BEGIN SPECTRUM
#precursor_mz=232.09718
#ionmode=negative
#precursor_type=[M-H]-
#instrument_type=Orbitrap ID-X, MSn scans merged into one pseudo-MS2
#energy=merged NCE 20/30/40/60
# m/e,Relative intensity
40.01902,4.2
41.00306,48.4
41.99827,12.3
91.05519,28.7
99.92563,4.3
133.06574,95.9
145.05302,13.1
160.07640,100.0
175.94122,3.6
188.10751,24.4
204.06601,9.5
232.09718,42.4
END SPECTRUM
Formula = C13H15NO3
Smiles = Cc1cccc(C(=O)NC2(C(=O)O)CCC2)c1
